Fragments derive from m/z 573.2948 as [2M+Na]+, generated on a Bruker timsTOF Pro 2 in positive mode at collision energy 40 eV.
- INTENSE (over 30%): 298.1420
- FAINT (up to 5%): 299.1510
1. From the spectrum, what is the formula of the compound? C16H21NO3
